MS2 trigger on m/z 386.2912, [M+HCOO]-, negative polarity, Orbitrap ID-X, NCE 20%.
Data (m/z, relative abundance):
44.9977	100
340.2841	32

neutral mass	341.2930
candidate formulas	C20H39NO3 (0.0 ppm)
formula	C20H39NO3
fragments	340.2841 C20H38NO3-
neutral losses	CH2O2 (formic acid from the adduct) to 340.2841
groups	amide, alcohol, long alkyl chain
smiles	CCCCCCCCCCCCCC=CC(O)C(CO)NC(C)=O
name	N-acetylsphingosine
